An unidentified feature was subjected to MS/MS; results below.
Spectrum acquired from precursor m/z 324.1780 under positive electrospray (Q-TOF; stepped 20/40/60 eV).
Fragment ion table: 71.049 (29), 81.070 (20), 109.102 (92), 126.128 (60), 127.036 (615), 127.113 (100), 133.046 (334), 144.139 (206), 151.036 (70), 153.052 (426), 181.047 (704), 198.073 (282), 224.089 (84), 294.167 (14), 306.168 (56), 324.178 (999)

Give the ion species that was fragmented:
[M+H]+
Which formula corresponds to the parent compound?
C18H23F2NO2
Inferred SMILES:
CC(CCC1CCCO1)NC(=O)C1CC1c1c(F)cccc1F
Compound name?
2-(2,6-difluorophenyl)-N-[4-(oxolan-2-yl)butan-2-yl]cyclopropane-1-carboxamide
